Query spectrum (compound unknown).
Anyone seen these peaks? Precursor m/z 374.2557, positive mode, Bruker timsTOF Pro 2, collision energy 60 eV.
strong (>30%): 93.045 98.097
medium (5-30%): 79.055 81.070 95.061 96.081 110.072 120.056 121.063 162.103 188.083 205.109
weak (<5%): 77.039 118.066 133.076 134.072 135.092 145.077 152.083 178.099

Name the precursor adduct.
[M+H]+
Any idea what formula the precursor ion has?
C20H32N5O2+
Lost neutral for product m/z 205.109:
C10H19NO
Molecular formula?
C20H31N5O2
Functional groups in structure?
amide, urea, pyrimidine
Canonical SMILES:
CC(=O)N(Cc1cncnc1)C1CCCN(C(=O)NCC2CCCC2)CC1
